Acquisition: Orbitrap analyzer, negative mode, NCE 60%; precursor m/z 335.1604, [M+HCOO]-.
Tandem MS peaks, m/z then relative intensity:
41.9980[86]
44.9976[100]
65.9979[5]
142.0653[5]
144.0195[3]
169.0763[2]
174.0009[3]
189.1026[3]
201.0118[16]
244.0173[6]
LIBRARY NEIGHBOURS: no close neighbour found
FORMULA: C16H22N2O3
FRAGMENTS: 189.1026 C11H13N2O-; 142.0653 C10H8N-; 65.9979 C3NO-; 44.9976 CHO2-; 41.9980 CNO-
SMILES: CC(C)(C)OC(=O)NC(CO)Cc1c[nH]c2ccccc12
NAME: Boc-d-tryptophanol
